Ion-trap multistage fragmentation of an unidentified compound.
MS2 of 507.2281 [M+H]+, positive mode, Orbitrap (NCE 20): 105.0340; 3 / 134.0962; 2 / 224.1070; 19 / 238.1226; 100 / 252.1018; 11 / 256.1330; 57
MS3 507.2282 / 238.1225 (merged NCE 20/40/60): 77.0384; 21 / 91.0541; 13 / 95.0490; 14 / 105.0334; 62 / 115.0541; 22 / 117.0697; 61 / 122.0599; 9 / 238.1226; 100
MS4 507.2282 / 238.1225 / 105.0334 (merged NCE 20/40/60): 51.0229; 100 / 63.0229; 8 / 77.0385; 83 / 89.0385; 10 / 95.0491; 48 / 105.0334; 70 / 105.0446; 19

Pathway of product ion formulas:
C32H31N2O4+, minus C16H15NO3 gives C16H16NO+, minus C9H11N gives C7H5O+
1. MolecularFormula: C32H30N2O4
2. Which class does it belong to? Organic acids and derivatives > Carboxylic acids and derivatives
3. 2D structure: O=C(NC(COC(=O)C(Cc1ccccc1)NC(=O)c1ccccc1)Cc1ccccc1)c1ccccc1
4. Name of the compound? Asperphenamate
